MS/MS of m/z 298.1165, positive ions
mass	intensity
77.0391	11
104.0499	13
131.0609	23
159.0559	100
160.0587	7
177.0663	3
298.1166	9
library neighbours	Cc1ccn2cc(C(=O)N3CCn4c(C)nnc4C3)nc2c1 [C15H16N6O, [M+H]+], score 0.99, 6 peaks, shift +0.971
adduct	[M+H]+
neutral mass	297.1089
formula	C14H14F3N3O
fragments	159.0559 C9H7N2O+; 131.0609 C8H7N2+
smiles	Cc1ccn2cc(C(=O)N(CC(F)(F)F)C3CC3)nc2c1
instrument	Bruker timsTOF Pro 2
collision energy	stepped 20/40/60 eV
ccs	164.3
